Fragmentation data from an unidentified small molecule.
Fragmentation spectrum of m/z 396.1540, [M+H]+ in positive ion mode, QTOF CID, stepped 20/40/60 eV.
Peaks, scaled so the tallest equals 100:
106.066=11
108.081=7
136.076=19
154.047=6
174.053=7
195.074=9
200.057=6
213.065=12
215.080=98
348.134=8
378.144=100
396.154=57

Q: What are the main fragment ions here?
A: 378.144 C19H19F3N3O2+; 348.134 C18H17F3N3O+; 215.080 C10H10F3N2+; 174.053 C8H7F3N+; 108.081 C7H10N+
Q: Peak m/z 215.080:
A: C10H10F3N2+
Q: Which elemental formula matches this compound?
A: C19H20F3N3O3
Q: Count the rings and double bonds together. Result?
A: 10
Q: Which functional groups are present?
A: amide; alcohol; methoxy; benzene ring; pyrimidine; trifluoromethyl
Q: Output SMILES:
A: COc1ccc(NC(=O)C2CCc3nc(C)nc(C(F)(F)F)c3C2)cc1CO
